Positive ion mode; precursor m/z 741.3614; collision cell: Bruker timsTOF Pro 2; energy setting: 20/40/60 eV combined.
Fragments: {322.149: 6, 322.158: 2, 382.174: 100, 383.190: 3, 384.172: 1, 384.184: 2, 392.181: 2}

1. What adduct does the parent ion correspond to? [2M+Na]+
2. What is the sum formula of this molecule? C19H25N3O4
